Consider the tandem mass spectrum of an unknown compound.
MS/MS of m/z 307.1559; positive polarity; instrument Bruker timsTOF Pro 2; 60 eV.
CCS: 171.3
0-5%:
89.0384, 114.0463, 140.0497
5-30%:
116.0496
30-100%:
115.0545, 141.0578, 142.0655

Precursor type [M+H]+; M(neutral) = 307.1559 - 1.0073 = 306.1486 Da.
formula_candidates=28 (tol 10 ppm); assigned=C18H18N4O; error=+1.8 ppm; rdbe=12
Identify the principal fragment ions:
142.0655 C10H8N+, loss of C8H11N3O
141.0578 C10H7N+, loss of C8H12N3O
Q: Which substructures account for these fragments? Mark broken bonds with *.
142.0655 *Cc1cccc2cccnc12
141.0578 *Cc1cccc2cccnc12
This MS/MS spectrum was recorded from O=C(Nc1ccn(Cc2cccc3cccnc23)n1)C1CCC1, which has the formula C18H18N4O.
